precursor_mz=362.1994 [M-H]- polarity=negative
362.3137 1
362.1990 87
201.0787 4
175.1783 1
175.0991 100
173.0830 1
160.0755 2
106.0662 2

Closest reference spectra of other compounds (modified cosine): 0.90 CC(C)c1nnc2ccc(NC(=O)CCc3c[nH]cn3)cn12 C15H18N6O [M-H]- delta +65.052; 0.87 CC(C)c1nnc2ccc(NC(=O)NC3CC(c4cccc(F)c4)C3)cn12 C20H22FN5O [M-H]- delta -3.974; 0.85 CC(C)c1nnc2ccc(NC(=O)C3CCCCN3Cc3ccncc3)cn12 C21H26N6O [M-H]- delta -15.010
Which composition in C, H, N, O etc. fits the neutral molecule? C21H25N5O
Which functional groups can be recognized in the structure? urea; benzene ring; pyridine
Tentative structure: CC(C)c1nnc2ccc(NC(=O)N3CCCc4ccccc4CC3)cn12
Assigned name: N-[3-(propan-2-yl)-[1,2,4]triazolo[4,3-a]pyridin-6-yl]-1,2,3,4,5,6-hexahydro-3-benzazocine-3-carboxamide
Instrument: Bruker timsTOF Pro 2
Collision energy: 20/40/60 eV combined
CCS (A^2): 197.9
